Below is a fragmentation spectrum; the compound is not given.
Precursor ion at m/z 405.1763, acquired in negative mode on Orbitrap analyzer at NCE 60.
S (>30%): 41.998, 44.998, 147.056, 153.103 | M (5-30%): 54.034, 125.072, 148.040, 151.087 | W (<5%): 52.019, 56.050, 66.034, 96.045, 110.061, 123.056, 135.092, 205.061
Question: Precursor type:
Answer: [M+HCOO]-
Question: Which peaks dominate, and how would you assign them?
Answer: 205.061 C10H9N2O3-; 153.103 C8H13N2O-; 151.087 C8H11N2O-; 148.040 C8H6NO2-; 147.056 C8H7N2O-; 125.072 C6H9N2O-; 54.034 C3H4N-; 41.998 CNO-
Question: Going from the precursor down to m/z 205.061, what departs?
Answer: C9H16N2O3
Question: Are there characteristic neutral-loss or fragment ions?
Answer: 41.998 = cyanate
Question: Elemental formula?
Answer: C18H24N4O4
Question: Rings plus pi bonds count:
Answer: 9
Question: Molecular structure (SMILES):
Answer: N(Cc1cccc(OCC(N)=O)c1)C(=O)N1CCCC1C(=O)NC1CC1
